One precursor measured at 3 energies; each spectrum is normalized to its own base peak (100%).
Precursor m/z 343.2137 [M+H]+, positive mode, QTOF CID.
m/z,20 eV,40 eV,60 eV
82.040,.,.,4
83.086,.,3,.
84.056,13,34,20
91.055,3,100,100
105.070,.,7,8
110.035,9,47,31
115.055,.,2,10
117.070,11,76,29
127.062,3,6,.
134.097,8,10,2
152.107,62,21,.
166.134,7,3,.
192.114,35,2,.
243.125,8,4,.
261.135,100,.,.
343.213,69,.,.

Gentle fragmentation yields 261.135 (C13H17N4O2+) as the main ion, while stronger fragmentation makes 91.055 (C7H7+) the main ion.
FRAGMENTS: 261.135 C13H17N4O2+, 192.114 C10H14N3O+, 152.107 C9H14NO+, 134.097 C9H12N+, 117.070 C9H9+, 115.055 C9H7+, 110.035 C4H4N3O+, 91.055 C7H7+
FORMULA: C19H26N4O2
SMILES: O=C(Nc1ccnn1C1CCCCC1)NC(CO)Cc1ccccc1
